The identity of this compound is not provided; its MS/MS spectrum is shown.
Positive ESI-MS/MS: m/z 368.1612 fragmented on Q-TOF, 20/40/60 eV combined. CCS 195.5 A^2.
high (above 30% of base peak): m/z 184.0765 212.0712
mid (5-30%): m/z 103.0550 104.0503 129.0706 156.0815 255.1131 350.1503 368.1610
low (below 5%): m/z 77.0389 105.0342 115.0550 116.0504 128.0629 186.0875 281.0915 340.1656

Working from [M+H]+: M = 368.1612 - 1.0073 = 367.1539 Da.
74 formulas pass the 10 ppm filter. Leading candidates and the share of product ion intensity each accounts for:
C13H21N9O2S +0.1 ppm, 95%
C20H21N3O4 +2.0 ppm, 100%
C15H22ClN7O2 +4.3 ppm, 100%
C14H22N7O3P +4.8 ppm, 100%
Rather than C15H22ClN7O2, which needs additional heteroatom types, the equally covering C20H21N3O4 is selected (+2.0 ppm, RDBE 12).
Explained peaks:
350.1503 C20H20N3O3+, loss of water (H2O)
255.1131 C15H15N2O2+, loss of C5H7NO2
212.0712 C13H10NO2+, loss of C7H12N2O2
184.0765 C12H10NO+, loss of C8H12N2O3
156.0815 C11H10N+, loss of C9H12N2O4
116.0504 C8H6N+, loss of C12H16N2O4
We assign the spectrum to 5-cyclopropyl-N-[2,5-dioxo-1-(propan-2-yl)pyrrolidin-3-yl]-2-phenyl-1,3-oxazole-4-carboxamide, formula C20H21N3O4, SMILES O=C1CC(NC(=O)c2nc(-c3ccccc3)oc2C2CC2)C(=O)N1C(C)C.
Some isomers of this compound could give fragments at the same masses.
